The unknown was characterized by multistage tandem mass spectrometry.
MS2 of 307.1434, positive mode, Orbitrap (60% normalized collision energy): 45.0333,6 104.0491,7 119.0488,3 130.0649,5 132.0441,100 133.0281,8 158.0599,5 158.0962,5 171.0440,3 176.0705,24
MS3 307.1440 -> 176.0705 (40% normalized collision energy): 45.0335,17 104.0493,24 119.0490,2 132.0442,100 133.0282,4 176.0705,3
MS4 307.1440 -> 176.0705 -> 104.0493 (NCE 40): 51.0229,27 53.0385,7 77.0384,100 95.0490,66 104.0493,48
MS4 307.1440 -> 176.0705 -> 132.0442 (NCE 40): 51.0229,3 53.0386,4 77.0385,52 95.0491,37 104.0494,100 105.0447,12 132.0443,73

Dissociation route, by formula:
C19H19N2O2+ -(C9H9N)-> C10H10NO2+ -(C3H4O2)-> C7H6N+
C19H19N2O2+ -(C9H9N)-> C10H10NO2+ -(C2H4O)-> C8H6NO+
What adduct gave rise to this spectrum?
[M+H]+
Candidate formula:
C19H18N2O2
Suggested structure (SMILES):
Cn1cc(C2c3ccccc3C(=O)N2CCO)c2ccccc21
